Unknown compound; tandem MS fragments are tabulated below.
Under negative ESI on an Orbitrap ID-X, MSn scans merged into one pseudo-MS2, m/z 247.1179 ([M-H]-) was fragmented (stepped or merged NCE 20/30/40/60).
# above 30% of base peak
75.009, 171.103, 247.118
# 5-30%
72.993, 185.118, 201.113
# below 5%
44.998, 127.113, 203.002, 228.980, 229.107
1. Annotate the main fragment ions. 201.113 C10H17O4-, 185.118 C10H17O3-, 171.103 C9H15O3-, 75.009 C2H3O3-, 72.993 C2HO3-, 44.998 CHO2-
2. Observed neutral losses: CH2O2 (formic acid (or H2O + CO)) to 201.113
3. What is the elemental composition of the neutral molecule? C11H20O6
4. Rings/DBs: 2
5. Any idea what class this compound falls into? Organic acids and derivatives / Hydroxy acids and derivatives
6. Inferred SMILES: O=C(O)CCCCCCCC(O)C(O)C(=O)O
7. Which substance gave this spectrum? 2,3-Dihydroxyundecanedioic acid
